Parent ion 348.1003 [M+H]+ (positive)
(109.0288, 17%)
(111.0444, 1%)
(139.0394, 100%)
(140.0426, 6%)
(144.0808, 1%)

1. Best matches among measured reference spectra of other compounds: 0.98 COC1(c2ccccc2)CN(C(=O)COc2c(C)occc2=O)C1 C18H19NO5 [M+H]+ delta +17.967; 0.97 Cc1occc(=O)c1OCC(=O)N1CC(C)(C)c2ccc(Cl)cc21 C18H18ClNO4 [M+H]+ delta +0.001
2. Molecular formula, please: C18H18ClNO4
3. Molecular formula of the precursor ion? C18H19ClNO4+
4. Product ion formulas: 139.0394 C7H7O3+; 109.0288 C6H5O2+
5. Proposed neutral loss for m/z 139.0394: C11H12ClNO
6. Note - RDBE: 10
7. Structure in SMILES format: Cc1occc(=O)c1OCC(=O)N1CCCc2ccc(Cl)c(C)c21
8. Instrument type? Bruker timsTOF Pro 2
9. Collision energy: 60 eV
10. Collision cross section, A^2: 177.6
